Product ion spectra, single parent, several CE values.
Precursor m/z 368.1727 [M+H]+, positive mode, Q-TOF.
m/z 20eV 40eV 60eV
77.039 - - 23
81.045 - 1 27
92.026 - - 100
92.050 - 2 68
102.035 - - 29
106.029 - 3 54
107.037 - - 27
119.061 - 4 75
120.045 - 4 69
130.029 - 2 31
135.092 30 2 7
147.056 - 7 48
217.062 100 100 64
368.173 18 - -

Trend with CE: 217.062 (C11H9N2O3+) dominant early, 92.026 (C4H2N3+) dominant late.
1. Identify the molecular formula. C19H21N5O3
2. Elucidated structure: c1(C)nc(COc2cccc(C(=O)N3CCCCC3c3cn[nH]c3)c2)no1
3. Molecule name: 1-{3-[(5-methyl-1,2,4-oxadiazol-3-yl)methoxy]benzoyl}-2-(1H-pyrazol-4-yl)piperidine
